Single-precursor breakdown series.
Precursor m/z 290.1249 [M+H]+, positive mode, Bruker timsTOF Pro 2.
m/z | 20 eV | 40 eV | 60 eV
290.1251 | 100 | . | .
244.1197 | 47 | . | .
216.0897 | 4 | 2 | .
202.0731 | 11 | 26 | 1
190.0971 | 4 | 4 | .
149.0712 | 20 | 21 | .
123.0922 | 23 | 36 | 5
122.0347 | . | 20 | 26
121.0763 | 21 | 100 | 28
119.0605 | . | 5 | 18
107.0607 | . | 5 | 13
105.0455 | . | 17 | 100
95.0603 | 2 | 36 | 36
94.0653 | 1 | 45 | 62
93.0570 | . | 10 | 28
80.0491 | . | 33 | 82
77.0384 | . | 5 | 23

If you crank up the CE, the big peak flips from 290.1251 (C13H16N5O3+) to 105.0455 (C6H5N2+).
1. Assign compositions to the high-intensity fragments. 244.1197 C12H14N5O+, 202.0731 C9H8N5O+, 149.0712 C8H9N2O+, 123.0922 C7H11N2+, 122.0347 C5H4N3O+, 121.0763 C7H9N2+, 119.0605 C7H7N2+, 107.0607 C6H7N2+
2. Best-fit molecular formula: C13H15N5O3
3. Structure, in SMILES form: Cn1ncc(C2CC2)c1C(=O)Nc1cnn(CC(=O)O)c1
